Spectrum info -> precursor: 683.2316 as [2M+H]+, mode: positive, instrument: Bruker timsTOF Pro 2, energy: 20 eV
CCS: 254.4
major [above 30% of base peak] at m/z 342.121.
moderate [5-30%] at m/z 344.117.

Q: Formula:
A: C16H23NO3S2
